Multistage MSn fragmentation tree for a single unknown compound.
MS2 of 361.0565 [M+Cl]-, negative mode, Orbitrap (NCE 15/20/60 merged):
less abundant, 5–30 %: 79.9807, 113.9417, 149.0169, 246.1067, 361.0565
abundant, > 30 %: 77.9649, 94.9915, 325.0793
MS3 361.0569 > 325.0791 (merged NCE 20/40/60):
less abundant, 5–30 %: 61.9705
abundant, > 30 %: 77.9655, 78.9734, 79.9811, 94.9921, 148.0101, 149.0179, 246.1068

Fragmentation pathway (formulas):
C13H18ClN4O2S2- -(ClH)-> C13H17N4O2S2-
1. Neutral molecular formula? C13H18N4O2S2
2. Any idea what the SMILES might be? c1cccc2nc(N3CCCC(CNS(N)(=O)=O)C3)sc12
